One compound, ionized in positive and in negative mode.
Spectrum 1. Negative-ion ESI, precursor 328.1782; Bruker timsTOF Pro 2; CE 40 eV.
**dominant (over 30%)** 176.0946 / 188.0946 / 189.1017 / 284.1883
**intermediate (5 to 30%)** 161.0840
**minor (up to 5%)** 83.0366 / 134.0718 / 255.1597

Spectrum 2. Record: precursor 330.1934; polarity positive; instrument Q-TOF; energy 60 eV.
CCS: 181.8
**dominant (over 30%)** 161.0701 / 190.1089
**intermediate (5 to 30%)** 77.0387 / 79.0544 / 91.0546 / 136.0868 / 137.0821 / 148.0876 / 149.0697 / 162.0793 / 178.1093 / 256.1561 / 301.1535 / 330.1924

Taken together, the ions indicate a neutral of 329.1855 from 328.1782 as [M-H]-; 329.1861 from 330.1934 as [M+H]+.
Neutral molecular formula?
C17H23N5O2
What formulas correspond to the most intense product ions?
from the [M-H]- precursor, 284.1883 C16H22N5-; 255.1597 C15H19N4-; 188.0946 C9H10N5-; 176.0946 C8H10N5-; 161.0840 C8H9N4-
Suggested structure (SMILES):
CCCc1cc(N2CC3CCCCC3(C(=O)O)C2)n2ncnc2n1
